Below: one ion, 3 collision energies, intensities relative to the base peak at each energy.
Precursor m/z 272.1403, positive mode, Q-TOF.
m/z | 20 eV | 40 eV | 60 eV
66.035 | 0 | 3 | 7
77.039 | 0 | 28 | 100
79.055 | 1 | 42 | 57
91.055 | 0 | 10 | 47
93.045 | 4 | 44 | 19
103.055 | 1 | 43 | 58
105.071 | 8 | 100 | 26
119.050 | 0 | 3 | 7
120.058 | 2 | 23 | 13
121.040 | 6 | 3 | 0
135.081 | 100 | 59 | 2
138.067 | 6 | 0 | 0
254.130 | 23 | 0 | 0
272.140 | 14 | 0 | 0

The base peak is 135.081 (C9H11O+) when the collision energy is low and 77.039 (C6H5+) when it is high.
Q: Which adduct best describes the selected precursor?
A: [M+H]+
Q: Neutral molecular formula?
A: C15H17N3O2
Q: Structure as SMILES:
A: COc1cccc(CCNC(=O)c2cnc(C)cn2)c1
